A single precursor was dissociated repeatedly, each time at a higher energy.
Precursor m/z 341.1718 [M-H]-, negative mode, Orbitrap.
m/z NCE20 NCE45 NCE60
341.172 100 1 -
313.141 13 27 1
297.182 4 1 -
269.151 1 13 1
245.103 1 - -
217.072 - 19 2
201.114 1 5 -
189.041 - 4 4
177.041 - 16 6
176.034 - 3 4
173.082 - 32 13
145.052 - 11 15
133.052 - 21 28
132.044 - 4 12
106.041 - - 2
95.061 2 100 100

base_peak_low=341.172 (C17H21N6O2-); base_peak_high=95.061 (C5H7N2-)
Deduce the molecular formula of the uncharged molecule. C17H22N6O2. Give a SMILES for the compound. CCn1c(NCCCn2nc(C)cc2C)nc2cc(C(=O)O)cnc21.
